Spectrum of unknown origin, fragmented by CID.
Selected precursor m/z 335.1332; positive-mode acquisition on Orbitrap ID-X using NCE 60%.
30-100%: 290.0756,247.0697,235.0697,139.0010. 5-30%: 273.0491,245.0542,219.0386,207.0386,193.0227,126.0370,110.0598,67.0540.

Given [M+H]+, one obtains M = 335.1332 - 1.0073 = 334.1259 Da.
Note: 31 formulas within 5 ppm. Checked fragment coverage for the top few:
C15H21ClF2N2O2 -0.1 ppm, 81%
C16H19FN4OS -1.3 ppm, 100%
C10H18F4N4O4 -1.5 ppm, 80%
C11H14N10O3 +2.7 ppm, 80%
Preferred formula C16H19FN4OS -- -1.3 ppm, RDBE 9, strongest fragment support.
Peak-by-peak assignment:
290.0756 C14H13FN3OS+, loss of dimethylamine or ethylamine (C2H7N)
273.0491 C14H10FN2OS+, loss of C2H10N2
247.0697 C13H12FN2S+, loss of C3H8N2O
245.0542 C13H10FN2S+, loss of C3H10N2O
235.0697 C12H12FN2S+, loss of C4H8N2O
219.0386 C11H8FN2S+, loss of C5H12N2O
207.0386 C10H8FN2S+, loss of C6H12N2O
110.0598 C6H8NO+, loss of C10H12FN3S
67.0540 C5H7+, loss of C11H13FN4OS
Possible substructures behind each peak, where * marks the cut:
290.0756 *C(=O)N1CCCC(c2nnc(-c3ccccc3F)s2)C1
247.0697 *CCCC(C*)c1nnc(-c2ccccc2F)s1
245.0542 *CCCC(C*)c1nnc(-c2ccccc2F)s1
110.0598 *C(=O)N1CCCC(*)C1
What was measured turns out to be CCNC(=O)N1CCCC(c2nnc(-c3ccccc3F)s2)C1, i.e. C16H19FN4OS.
